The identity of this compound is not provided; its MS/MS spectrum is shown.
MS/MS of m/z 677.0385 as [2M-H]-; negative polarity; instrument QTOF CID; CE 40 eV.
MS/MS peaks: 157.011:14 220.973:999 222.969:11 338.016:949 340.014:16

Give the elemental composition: C11H11F2NO7S. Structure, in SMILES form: CC(O)C(NS(=O)(=O)c1ccc2c(c1)OC(F)(F)O2)C(=O)O. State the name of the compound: (2S,3S)-2-(2,2-difluoro-1,3-dioxaindane-5-sulfonamido)-3-hydroxybutanoic acid.
